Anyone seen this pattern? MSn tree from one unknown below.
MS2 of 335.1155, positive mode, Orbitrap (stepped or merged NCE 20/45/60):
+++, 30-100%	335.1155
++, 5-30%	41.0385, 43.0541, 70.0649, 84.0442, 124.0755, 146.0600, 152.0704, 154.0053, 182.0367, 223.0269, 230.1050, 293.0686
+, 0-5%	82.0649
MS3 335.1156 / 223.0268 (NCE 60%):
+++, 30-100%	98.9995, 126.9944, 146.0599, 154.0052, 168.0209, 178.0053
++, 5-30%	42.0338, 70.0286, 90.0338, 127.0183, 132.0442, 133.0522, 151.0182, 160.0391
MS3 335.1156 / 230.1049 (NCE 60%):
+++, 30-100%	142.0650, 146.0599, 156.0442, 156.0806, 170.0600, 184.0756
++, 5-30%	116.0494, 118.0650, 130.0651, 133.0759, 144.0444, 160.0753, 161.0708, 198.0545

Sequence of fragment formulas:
C17H20ClN2O3+, minus C7H12O gives C10H8ClN2O2+
C17H20ClN2O3+, minus C4H6ClO gives C13H14N2O2+
{"adduct": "[M+H]+", "formula": "C17H19ClN2O3", "smiles": "Clc1cccc2c1OC(C)CN2C(=O)c1oc(C(C)C)nc1C"}
